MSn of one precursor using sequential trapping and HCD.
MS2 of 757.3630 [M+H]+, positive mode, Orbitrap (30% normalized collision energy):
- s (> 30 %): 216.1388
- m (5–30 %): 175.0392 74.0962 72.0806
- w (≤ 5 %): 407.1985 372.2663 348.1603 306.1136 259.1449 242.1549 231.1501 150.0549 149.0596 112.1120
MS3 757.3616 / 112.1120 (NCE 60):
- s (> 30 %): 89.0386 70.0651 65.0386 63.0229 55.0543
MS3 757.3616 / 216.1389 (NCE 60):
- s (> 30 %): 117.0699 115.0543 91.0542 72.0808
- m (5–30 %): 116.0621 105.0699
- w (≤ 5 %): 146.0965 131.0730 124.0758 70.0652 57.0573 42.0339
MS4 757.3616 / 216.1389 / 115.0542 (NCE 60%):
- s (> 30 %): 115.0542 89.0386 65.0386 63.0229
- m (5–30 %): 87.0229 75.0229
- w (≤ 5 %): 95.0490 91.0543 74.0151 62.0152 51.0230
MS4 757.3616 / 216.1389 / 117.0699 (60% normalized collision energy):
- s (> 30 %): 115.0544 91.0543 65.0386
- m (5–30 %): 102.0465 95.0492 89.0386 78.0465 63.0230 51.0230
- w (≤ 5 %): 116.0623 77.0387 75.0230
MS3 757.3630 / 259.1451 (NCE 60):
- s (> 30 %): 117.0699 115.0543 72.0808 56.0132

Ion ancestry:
C42H53N4O7S+, minus C35H39N3O7S gives C7H14N+
C42H53N4O7S+, minus C28H35N3O6S gives C14H18NO+, minus C5H11NO gives C9H7+
C42H53N4O7S+, minus C28H35N3O6S gives C14H18NO+, minus C5H9NO gives C9H9+
C42H53N4O7S+, minus C27H34N2O5S gives C15H19N2O2+
{"formula": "C42H52N4O7S", "smiles": "COc1ccc2cc(S(=O)(=O)NC(CC(=O)NC(Cc3ccc(CN4C(C)CCCC4C)cc3)C(=O)N(C)C(C)C)c3ccc4c(c3)OCO4)ccc2c1"}
